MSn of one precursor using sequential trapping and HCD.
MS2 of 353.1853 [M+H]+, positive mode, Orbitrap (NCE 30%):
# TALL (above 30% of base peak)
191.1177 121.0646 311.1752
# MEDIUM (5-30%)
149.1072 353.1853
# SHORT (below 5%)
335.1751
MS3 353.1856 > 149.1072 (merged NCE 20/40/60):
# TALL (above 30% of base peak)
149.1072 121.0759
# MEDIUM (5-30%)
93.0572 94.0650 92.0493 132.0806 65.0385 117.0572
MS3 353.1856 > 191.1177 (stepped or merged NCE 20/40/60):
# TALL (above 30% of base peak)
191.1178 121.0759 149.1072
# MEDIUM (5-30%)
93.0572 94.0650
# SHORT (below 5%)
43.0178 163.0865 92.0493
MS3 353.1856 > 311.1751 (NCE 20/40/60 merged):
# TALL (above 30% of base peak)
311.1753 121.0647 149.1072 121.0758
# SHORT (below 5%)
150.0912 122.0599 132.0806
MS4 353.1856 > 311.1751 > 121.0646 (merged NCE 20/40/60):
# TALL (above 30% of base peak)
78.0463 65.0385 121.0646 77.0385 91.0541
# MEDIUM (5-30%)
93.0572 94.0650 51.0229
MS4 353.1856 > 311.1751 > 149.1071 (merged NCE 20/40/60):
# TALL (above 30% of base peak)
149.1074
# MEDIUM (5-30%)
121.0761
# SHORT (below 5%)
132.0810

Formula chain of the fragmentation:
C21H25N2O3+ -(C12H12O3)-> C9H13N2+
C21H25N2O3+ -(C10H10O2)-> C11H15N2O+
C21H25N2O3+ -(C2H2O)-> C19H23N2O2+ -(C11H14N2O)-> C8H9O+
C21H25N2O3+ -(C2H2O)-> C19H23N2O2+ -(C10H10O2)-> C9H13N2+
What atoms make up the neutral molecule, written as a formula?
C21H24N2O3
Structural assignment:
COc1ccc(CCC(=O)Nc2ccc3c(c2)N(C(C)=O)CCC3)cc1
